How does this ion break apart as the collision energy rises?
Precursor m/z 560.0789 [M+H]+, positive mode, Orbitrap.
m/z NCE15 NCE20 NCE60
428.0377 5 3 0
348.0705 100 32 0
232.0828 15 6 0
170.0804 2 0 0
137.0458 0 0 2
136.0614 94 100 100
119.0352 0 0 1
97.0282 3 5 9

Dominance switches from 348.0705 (C10H15N5O7P+) to 136.0614 (C5H6N5+) across the collision energy range.
- Write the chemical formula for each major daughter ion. 348.0705 C10H15N5O7P+, 232.0828 C10H10N5O2+, 136.0614 C5H6N5+
- Molecular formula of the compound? C15H23N5O14P2
- Chemical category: Nucleosides, nucleotides, and analogues > Purine nucleotides > Purine ribonucleotides
- Proposed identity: Adenosine 5'-diphosphoribose
- SMILES: P(=O)(O)(OCC(O)C(O)C(O)C=O)OP(=O)(O)OCC1OC(n2cnc3c(N)ncnc32)C(O)C1O
- Producing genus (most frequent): Phaseolus
